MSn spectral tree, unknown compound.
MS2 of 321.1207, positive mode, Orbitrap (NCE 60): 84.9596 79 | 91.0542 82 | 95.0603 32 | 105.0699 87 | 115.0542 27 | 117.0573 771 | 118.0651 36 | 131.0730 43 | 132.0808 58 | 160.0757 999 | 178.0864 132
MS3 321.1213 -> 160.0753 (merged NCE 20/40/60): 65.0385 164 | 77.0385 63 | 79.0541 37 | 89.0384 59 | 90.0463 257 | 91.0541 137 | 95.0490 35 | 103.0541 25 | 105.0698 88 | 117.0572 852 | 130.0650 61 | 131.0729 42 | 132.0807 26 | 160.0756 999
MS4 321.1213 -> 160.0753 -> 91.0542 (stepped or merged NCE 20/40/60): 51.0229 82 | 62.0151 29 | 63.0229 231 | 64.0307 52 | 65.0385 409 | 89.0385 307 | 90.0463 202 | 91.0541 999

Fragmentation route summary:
C17H16F3N2O+ -(C7H6F3N)-> C10H10NO+
1. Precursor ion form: [M+H]+
2. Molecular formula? C17H15F3N2O
3. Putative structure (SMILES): CC1(C)Nc2ccccc2C(=O)N1c1cccc(C(F)(F)F)c1
